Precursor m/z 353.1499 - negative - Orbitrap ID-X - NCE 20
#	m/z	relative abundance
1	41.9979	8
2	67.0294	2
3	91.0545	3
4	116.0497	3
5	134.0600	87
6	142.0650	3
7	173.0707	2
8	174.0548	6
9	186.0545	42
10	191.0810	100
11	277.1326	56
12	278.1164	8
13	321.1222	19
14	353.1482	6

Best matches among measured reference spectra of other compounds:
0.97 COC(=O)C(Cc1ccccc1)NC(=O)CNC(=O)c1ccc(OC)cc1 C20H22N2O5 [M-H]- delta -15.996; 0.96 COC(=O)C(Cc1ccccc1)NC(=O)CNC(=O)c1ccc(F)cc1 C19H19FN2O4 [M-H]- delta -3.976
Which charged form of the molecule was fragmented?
[M-H]-
Formula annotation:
C20H22N2O4
Inferred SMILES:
O(C)C(=O)C(Cc1ccccc1)NC(=O)CNC(=O)c1ccc(C)cc1
